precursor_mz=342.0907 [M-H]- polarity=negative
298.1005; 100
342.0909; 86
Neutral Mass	343.0975
Candidate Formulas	C19H18ClNO3 (+1.3 ppm), C10H22N3O6PS (+3.7 ppm), C14H19Cl2N5O (+3.8 ppm), C9H18FN5O6S (+5.2 ppm), C20H13N3O3 (+6.7 ppm); 80 CHNOPSFCl formulas within 10 ppm
Formula	C19H18ClNO3
Smiles	O=C(O)c1ccc(C(=O)N2CCC(c3ccc(Cl)cc3)CC2)cc1
Instrument	Bruker timsTOF Pro 2
Collision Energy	20 eV
Ccs	198.7
